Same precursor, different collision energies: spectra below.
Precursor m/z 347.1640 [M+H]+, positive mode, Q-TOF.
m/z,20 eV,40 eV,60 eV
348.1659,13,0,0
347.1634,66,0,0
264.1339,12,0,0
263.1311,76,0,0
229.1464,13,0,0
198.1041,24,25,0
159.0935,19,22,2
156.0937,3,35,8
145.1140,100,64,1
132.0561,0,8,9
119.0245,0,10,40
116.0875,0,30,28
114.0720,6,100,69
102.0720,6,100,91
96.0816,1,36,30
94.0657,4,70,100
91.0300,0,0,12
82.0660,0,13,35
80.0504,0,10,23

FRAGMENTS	263.1311 C13H16FN4O+; 229.1464 C10H18FN4O+; 198.1041 C9H13FN3O+; 159.0935 C7H12FN2O+; 156.0937 C7H11FN3+; 145.1140 C7H14FN2+; 119.0245 C6H3N2O+; 116.0875 C6H11FN+
FORMULA	C16H19FN6O2
SMILES	Cc1nc(CN2CC(F)CC2CN(C)C(=O)c2cc(C#N)c[nH]2)no1
